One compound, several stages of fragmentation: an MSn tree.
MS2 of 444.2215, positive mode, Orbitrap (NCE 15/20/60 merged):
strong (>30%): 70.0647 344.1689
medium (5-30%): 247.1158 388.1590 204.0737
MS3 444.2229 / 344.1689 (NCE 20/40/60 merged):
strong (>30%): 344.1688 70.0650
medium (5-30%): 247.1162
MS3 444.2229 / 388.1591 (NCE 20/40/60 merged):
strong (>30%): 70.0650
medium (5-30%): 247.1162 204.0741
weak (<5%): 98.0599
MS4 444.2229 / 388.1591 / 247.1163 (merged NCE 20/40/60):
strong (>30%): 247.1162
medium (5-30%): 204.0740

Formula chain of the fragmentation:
C20H29F3N5O3+, minus C5H8O2 gives C15H21F3N5O+
C20H29F3N5O3+, minus C4H8 gives C16H21F3N5O3+, minus C6H7NO3 gives C10H14F3N4+
Adduct: [M+H]+
Formula: C20H28F3N5O3
Smiles: Cc1nc(N2CCN(C(=O)C3CCCN3C(=O)OC(C)(C)C)CC2)cc(C(F)(F)F)n1
